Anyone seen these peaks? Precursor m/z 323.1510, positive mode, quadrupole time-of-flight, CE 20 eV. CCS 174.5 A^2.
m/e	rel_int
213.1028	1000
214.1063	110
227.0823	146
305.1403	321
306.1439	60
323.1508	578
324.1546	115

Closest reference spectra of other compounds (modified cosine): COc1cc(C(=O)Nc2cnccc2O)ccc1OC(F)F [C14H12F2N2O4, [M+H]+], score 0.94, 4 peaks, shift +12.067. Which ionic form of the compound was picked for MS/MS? [M+H]+. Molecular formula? C18H18N4O2. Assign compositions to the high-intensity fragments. 305.1403 C18H17N4O+, 227.0823 C13H11N2O2+, 213.1028 C13H13N2O+. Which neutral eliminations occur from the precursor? H2O (water) to 305.1403. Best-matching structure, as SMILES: Cc1cc(C)n(Cc2cccc(C(=O)Nc3cnccc3O)c2)n1. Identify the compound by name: 3-[(3,5-dimethyl-1H-pyrazol-1-yl)methyl]-N-(4-hydroxypyridin-3-yl)benzamide.
